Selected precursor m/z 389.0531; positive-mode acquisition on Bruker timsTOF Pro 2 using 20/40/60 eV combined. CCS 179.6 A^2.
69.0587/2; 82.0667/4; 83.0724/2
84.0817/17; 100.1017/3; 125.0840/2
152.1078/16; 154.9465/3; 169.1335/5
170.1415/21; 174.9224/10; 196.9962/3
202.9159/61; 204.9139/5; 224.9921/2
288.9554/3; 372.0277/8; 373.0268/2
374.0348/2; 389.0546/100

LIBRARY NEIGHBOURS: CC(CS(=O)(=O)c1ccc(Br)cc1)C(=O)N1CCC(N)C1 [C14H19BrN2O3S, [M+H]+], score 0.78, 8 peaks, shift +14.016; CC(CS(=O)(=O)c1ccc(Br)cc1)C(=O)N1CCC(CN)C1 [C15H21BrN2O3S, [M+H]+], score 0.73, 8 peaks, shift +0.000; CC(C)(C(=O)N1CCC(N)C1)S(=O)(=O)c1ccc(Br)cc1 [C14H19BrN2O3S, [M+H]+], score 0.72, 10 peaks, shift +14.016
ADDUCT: [M+H]+
NEUTRAL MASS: 388.0456
FORMULA: C15H21BrN2O3S
DIAGNOSTIC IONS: 84.0817 = tetrahydropyridinium (piperidine type)
SMILES: C1(N)CCCN(C(=O)C(C)(C)S(=O)(=O)c2ccc(Br)cc2)C1
NAME: 1-(3-aminopiperidin-1-yl)-2-(4-bromobenzenesulfonyl)-2-methylpropan-1-one
